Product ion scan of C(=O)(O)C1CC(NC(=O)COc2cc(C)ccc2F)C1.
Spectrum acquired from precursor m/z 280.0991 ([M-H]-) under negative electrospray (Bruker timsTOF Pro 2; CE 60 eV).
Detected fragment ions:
**faint (below 5%)** 77.0385,104.0494,134.0610
**moderate (5-30%)** 105.0336,124.0568,132.0448
**intense (above 30% of base peak)** 125.0405
Collision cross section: 234.1
